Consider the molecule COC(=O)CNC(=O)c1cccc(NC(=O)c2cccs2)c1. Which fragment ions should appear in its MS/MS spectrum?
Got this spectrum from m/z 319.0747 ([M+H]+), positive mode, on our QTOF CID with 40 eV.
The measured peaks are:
above 30% of base peak	110.990 [C5H3OS+],230.027 [C12H8NO2S+]
5-30%	169.052,170.059,174.038 [C10H8NS+],184.022 [C11H6NS+],201.024,202.032 [C11H8NOS+]
